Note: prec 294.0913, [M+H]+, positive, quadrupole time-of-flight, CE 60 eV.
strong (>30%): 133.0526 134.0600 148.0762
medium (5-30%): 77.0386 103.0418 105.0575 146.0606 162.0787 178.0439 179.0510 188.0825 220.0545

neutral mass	293.0834
formula	C13H15N3O3S
smiles	COc1ccc(-c2nnc(SC(C)C(=O)O)n2C)cc1
name	2-{[5-(4-methoxyphenyl)-4-methyl-4H-1,2,4-triazol-3-yl]sulfanyl}propanoic acid
